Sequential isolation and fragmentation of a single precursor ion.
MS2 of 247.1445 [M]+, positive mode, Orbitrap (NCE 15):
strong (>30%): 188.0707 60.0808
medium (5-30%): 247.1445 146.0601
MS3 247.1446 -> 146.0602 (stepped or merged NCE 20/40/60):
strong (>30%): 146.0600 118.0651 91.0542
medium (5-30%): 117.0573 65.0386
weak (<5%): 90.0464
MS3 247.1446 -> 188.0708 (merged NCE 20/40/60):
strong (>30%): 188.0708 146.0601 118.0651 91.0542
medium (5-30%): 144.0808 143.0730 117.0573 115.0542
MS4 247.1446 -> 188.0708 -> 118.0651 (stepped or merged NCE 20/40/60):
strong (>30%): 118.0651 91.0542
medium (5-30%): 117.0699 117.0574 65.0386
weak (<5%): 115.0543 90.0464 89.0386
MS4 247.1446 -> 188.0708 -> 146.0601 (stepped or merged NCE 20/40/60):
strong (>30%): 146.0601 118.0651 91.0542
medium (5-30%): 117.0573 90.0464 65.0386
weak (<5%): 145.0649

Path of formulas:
C14H19N2O2+ -(C3H9N)-> C11H10NO2+ -(C3H2O2)-> C8H8N+
C14H19N2O2+ -(C3H9N)-> C11H10NO2+ -(C2H2O)-> C9H8NO+
Question: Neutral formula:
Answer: C14H19N2O2+
Question: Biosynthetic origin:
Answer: Alkaloids > Tryptophan alkaloids
Question: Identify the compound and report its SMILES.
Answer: c12ccccc1c(CC(C(=O)O)[N+](C)(C)C)c[nH]2
Question: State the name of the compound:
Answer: Hypaphorine
Question: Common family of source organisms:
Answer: Fabaceae
